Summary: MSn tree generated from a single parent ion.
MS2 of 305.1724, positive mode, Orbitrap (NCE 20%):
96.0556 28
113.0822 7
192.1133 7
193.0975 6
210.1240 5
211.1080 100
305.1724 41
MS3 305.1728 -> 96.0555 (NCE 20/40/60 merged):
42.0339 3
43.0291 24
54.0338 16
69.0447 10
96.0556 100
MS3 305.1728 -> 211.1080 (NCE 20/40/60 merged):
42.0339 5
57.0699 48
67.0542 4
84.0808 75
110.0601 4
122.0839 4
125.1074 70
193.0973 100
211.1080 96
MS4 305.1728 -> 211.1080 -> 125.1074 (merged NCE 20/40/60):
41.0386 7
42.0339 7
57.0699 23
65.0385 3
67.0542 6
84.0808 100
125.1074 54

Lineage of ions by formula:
C14H21N6O2+ -(C10H15N3O2)-> C4H6N3+
{"adduct": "[M+H]+", "formula": "C14H20N6O2", "smiles": "Cc1nc(C(C)(C)C)[nH]c(=O)c1C(=O)NC(C)c1ncn[nH]1"}
